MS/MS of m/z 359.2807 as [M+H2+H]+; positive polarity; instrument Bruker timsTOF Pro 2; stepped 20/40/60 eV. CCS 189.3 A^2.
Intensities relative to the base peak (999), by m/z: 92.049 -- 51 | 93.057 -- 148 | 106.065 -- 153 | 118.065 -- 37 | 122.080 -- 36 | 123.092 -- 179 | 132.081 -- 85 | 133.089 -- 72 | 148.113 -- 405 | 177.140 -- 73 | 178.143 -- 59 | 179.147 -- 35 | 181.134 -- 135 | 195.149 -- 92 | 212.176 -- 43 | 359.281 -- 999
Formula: C21H32N4O
Smiles: Cc1nn(C)c(C)c1C1OCCC1CNC(CC(C)C)c1ccccn1
